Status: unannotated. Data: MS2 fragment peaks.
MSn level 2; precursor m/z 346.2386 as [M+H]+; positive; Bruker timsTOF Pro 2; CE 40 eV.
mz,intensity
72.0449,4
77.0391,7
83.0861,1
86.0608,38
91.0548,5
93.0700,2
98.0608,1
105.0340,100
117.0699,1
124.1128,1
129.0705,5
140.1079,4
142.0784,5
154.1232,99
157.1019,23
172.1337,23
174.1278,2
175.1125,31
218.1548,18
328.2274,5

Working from [M+H]+: M = 346.2386 - 1.0073 = 345.2313 Da.
Note: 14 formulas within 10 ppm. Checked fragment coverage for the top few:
C21H31NO3 +2.7 ppm, 98%
C15H32N5O2P +5.7 ppm, 52%
C14H28FN7O2 +7.2 ppm, 53%
C21H31NO3 accounts for the largest share of fragment intensity and is selected (+2.7 ppm, RDBE 7).
Main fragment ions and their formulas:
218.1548 C14H20NO+, loss of C7H12O2
175.1125 C12H15O+, loss of C9H17NO2
172.1337 C9H18NO2+, loss of C12H14O
157.1019 C12H13+, loss of C9H19NO3
154.1232 C9H16NO+, loss of C12H16O2
129.0705 C10H9+, loss of C11H23NO3
91.0548 C7H7+, loss of C14H25NO3
86.0608 C4H8NO+, loss of C17H24O2
77.0391 C6H5+, loss of C15H27NO3; phenyl
Record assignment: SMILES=C1CCC(O)C1C1COCCN1C(=O)CCC(C)(C)c1ccccc1; formula=C21H31NO3
